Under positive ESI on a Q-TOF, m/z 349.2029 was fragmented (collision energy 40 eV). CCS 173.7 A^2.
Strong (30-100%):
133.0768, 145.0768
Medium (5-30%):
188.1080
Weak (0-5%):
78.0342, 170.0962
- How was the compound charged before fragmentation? [M+H]+
- What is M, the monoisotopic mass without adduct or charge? 348.1950
- What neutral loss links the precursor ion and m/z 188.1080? C9H11N3
- Empirical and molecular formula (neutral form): C21H24N4O
- Note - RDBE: 12
- Annotated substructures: lactam, secondary amine, benzene ring, pyridine, imidazole
- Structural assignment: O=C1CCCN1c1cccc(C(C)NCc2c(C)nc3ccccn23)c1
